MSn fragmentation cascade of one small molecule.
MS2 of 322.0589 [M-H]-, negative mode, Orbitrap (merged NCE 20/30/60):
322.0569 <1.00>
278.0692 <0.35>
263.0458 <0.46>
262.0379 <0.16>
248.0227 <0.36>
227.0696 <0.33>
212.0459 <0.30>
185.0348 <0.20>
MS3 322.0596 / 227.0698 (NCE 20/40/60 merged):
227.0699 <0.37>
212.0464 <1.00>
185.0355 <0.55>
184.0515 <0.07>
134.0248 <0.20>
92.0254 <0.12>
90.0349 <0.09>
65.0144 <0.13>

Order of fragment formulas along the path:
C14H13ClN3O4-, minus C2H4ClO2 gives C12H9N3O2-
{"formula": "C14H14ClN3O4", "smiles": "COc1ccc(CNc2nc(Cl)cnc2C(=O)O)c(OC)c1"}
